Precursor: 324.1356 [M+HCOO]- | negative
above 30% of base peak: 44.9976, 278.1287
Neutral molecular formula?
C17H17N3O
What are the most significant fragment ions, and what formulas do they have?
278.1287 C17H16N3O-
Annotated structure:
n1(C)cc(C(=O)C2CCc3nc[nH]c3C2)c2ccccc21
What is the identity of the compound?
Ramosetron
MS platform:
Orbitrap ID-X
Collision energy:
NCE 20%
